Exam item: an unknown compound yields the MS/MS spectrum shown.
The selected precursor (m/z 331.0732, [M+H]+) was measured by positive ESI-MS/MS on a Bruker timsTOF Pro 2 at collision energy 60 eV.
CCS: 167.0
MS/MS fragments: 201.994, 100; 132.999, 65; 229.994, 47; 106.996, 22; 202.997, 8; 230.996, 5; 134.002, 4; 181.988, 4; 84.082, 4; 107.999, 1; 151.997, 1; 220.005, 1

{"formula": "C14H13F3N2O2S", "smiles": "O=C(c1cccc2sc(C(F)(F)F)nc12)N1CCCC1CO"}
